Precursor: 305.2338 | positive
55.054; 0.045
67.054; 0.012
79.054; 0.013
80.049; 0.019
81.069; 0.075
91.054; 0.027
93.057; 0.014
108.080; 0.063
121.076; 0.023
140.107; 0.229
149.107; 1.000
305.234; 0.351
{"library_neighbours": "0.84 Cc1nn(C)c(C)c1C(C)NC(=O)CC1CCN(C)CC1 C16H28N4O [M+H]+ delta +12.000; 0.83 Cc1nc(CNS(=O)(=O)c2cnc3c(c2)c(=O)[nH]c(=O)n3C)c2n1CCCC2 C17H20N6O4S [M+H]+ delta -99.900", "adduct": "[M+H]+", "neutral_mass": "304.2263", "formula": "C17H28N4O", "fragments": "149.107 C9H13N2+, 140.107 C8H14NO+, 81.069 C6H9+", "smiles": "Cc1nc(CNC(=O)C2CCN(C)C(C)C2)c2n1CCCC2", "instrument": "Orbitrap ID-X", "collision_energy": "NCE 20/30/60 merged"}
